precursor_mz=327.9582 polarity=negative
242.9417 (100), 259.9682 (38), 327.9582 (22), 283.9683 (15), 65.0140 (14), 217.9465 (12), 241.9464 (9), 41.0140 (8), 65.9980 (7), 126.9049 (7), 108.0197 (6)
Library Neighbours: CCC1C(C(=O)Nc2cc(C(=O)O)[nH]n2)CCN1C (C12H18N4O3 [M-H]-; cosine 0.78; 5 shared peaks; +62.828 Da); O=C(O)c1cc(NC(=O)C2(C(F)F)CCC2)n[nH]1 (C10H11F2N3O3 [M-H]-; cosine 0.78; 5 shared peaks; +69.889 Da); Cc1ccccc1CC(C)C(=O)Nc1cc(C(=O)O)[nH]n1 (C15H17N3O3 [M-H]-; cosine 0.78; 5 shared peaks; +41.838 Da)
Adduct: [M-H]-
Neutral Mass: 328.9661
Formula: C10H8IN3O2
Fragments: 283.9683 C9H7IN3-, 126.9049 I-, 108.0197 C4H2N3O-, 65.0140 C3HN2-
Diagnostic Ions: 126.9049 = iodide
Groups: benzene ring; pyrimidine
Smiles: Nc1nc(Oc2ccc(I)cc2)cc(=O)[nH]1
Name: 2-amino-6-(4-iodophenoxy)-4-pyrimidinol
Instrument: Orbitrap ID-X
Collision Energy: NCE 30%
